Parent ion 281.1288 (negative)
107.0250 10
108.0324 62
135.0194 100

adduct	[M-H]-
formula	C17H18N2O2
groups	amide; methoxy; benzene ring; pyridine
smiles	c1ccccc1C(C(=O)Nc1ccc(OC)nc1)C1CC1
instrument	Orbitrap ID-X
collision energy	NCE 60
